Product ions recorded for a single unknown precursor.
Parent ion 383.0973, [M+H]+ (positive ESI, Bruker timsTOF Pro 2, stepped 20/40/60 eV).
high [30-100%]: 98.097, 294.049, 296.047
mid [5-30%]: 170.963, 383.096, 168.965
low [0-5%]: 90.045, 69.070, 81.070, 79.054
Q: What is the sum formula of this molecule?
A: C17H23BrN2O3
Q: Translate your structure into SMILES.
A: CN(CC(=O)O)C1CCCN(C(=O)Cc2ccccc2Br)CC1
Q: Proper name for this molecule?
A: 2-({1-[2-(2-bromophenyl)acetyl]azepan-4-yl}(methyl)amino)acetic acid
